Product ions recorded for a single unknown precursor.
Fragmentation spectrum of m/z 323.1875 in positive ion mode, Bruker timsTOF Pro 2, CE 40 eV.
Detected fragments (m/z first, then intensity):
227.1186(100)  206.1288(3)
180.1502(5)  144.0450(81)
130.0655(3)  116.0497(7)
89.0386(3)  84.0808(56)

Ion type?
[M+H]+
exact_mass_neutral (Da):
322.1794
Formula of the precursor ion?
C19H23N4O+
For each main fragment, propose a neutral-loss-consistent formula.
227.1186 C14H15N2O+; 144.0450 C9H6NO+; 84.0808 C5H10N+
m/z 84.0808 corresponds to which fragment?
C5H10N+
If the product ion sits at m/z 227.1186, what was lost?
C5H8N2
Deduce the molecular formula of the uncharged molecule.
C19H22N4O
RDBE:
11
functional_groups:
amide, benzene ring, indole, pyrrolidine, pyrazole
Output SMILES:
n1c(C)cc(C)n1CC1CCCN1C(=O)c1cc2ccccc2[nH]1
